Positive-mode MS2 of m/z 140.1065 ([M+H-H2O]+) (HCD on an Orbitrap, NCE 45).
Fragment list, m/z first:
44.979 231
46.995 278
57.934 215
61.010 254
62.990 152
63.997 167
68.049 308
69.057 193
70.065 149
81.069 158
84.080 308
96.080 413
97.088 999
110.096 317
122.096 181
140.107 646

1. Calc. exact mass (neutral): 157.1103
2. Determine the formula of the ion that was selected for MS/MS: C8H14NO+
3. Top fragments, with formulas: 110.096 C7H12N+; 97.088 C6H11N+; 96.080 C6H10N+; 84.080 C5H10N+; 68.049 C4H6N+
4. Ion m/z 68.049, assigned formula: C4H6N+
5. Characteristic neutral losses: CH2O (formaldehyde) to 110.096
6. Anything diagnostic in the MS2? 70.065 = pyrrolinium (proline/pyrrolidine immonium)
7. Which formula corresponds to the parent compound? C8H15NO2
8. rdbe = 2
9. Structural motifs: carboxylic acid; tertiary amine; pyrrolidine
10. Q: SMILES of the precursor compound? CN1CCCC1CCC(=O)O
11. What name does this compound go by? 3-(1-methylpyrrolidin-2-yl)propanoic acid
